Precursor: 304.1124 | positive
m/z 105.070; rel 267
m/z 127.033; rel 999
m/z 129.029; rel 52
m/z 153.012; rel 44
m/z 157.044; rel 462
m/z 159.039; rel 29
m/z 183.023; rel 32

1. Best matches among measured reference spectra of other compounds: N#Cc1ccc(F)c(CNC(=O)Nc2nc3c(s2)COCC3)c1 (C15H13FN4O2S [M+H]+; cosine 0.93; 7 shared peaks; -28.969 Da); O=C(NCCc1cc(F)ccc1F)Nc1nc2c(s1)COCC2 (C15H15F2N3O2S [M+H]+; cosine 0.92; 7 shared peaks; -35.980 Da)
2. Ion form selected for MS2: [M+H]+
3. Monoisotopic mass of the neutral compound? 303.1041
4. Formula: C15H17N3O2S
5. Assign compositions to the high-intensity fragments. 157.044 C6H9N2OS+; 153.012 C6H5N2OS+; 127.033 C5H7N2S+; 105.070 C8H9+
6. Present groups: urea; benzene ring; thiazole
7. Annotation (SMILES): Cc1cccc(CNC(=O)Nc2nc3c(s2)COCC3)c1
8. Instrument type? Bruker timsTOF Pro 2
9. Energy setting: 40 eV
10. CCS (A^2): 172.1
